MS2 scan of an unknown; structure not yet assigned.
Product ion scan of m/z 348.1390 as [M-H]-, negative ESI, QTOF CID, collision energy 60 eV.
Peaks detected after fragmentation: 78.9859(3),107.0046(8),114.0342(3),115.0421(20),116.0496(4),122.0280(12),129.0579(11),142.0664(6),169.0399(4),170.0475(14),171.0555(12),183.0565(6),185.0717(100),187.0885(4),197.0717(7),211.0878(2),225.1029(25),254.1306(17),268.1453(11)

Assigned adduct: [M-H]-. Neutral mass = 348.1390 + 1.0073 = 349.1463 Da.
Tolerance 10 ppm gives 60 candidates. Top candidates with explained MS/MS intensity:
C17H23N3O3S +0.8 ppm, 99%
C17H21ClFN5 -1.9 ppm, 95%
C15H28NO4PS -4.0 ppm, 97%
Top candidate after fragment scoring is C17H23N3O3S at +0.8 ppm with RDBE 8.
Peak-by-peak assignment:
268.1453 C16H18N3O-, loss of CH4O2S
254.1306 C15H16N3O-, loss of C2H6O2S
225.1029 C14H13N2O-, loss of C3H9NO2S
197.0717 C12H9N2O-, loss of C5H13NO2S
185.0717 C11H9N2O-, loss of C6H13NO2S
171.0555 C10H7N2O-, loss of C7H15NO2S
170.0475 C10H6N2O-, loss of C7H16NO2S
122.0280 C3H8NO2S-, loss of C14H14N2O
107.0046 C2H5NO2S-, loss of C15H17N2O
Structural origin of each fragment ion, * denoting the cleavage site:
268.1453 *N(CC)C1CCN(C(=O)c2ccc3cc[nH]c3c2)CC1
254.1306 *CN(*)C1CCN(C(=O)c2ccc3cc[nH]c3c2)CC1
225.1029 *C1CCN(C(=O)c2ccc3cc[nH]c3c2)CC1
122.0280 *N(CC)S(C)(=O)=O
Confirmed: CCN(C1CCN(C(=O)c2ccc3cc[nH]c3c2)CC1)S(C)(=O)=O (C17H23N3O3S).
